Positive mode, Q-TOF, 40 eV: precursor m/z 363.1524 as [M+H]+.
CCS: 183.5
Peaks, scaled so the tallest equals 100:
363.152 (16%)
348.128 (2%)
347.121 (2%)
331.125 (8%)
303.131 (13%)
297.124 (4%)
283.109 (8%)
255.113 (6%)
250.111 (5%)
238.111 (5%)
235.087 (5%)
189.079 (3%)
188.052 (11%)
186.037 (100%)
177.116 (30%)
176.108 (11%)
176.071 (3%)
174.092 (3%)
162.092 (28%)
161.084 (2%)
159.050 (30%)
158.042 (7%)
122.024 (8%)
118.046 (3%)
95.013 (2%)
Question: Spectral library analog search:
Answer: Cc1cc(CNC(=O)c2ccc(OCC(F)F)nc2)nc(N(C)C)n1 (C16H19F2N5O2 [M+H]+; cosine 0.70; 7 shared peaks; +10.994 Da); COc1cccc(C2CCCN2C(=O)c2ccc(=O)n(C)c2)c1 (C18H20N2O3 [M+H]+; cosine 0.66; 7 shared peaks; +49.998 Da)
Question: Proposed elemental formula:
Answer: C19H20F2N2O3
Question: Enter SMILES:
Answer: COc1ccc(C)c2c1N(C(=O)c1ccc(OCC(F)F)nc1)CCC2
